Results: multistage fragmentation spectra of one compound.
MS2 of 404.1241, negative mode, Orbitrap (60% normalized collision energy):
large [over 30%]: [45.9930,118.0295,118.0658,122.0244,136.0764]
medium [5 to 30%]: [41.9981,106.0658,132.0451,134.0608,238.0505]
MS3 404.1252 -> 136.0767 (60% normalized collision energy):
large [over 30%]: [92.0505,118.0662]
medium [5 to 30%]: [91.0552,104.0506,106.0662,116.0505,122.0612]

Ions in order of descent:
C22H18N3O5- -(C14H8N2O4)-> C8H10NO-
Adduct: [M-H]-
Formula: C22H19N3O5
Class: Benzenoids > Benzene and substituted derivatives > Anilides
Smiles: O=C(Nc1ccccc1C(=O)Nc1ccc(CCO)cc1)c1ccc([N+](=O)[O-])cc1
